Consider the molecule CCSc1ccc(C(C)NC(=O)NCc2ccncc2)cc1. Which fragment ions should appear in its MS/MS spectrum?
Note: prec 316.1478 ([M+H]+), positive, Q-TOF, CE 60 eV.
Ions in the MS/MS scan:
+ (0-5%) at m/z 117.071.
++ (5-30%) at m/z 77.039 [C6H5+], 78.046 [C6H6+], 79.042 [C5H5N+], 80.050 [C5H6N+], 92.049 [C6H6N+], 135.056 [C7H7N2O+], 165.074 [C10H13S+].
+++ (30-100%) at m/z 91.055 [C7H7+], 93.058 [C6H7N+], 103.055 [C8H7+], 104.062 [C8H8+], 107.061 [C6H7N2+], 109.011 [C6H5S+], 135.027 [C8H7S+], 137.042 [C8H9S+].
